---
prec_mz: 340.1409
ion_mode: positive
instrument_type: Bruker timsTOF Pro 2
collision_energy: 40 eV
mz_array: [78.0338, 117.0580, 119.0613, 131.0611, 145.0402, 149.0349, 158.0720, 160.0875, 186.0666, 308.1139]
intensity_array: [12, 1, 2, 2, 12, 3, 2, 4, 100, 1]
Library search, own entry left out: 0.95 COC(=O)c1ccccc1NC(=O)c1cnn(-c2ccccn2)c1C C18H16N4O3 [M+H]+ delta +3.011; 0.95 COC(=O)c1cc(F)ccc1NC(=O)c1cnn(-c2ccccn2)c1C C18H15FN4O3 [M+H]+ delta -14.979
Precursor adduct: [M+H]+
Which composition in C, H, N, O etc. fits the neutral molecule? C17H17N5O3
Which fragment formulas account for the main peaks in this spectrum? 186.0666 C10H8N3O+; 160.0875 C9H10N3+; 78.0338 C5H4N+
Give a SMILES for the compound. c1cccc(-n2ncc(C(=O)Nc3cc(C(=O)OC)n(C)c3)c2C)n1
